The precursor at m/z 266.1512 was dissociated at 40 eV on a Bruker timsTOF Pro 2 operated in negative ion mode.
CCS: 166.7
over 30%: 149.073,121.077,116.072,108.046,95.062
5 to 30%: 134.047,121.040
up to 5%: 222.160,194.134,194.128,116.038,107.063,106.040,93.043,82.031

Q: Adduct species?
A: [M-H]-
Q: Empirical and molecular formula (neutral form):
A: C13H21N3O3
Q: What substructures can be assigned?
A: carboxylic acid; amide; pyrazole
Q: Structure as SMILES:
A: CC(C(=O)N(CCC)CC(=O)O)n1nc(C)cc1C
